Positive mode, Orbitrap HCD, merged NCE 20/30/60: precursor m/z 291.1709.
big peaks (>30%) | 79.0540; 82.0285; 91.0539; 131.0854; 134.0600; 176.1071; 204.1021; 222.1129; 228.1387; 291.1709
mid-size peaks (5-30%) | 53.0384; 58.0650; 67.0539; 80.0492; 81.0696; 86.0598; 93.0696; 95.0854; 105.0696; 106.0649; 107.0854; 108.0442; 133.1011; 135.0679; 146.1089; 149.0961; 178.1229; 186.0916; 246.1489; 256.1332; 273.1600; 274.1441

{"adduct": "[M+H]+", "neutral_mass": "290.1630", "precursor_ion": "C16H23N2O3+", "formula": "C16H22N2O3", "smiles": "CC(=CC=CC=CCc1cnco1)C(O)C(C)(C)C(N)=O", "name": "Phthoxazolin"}
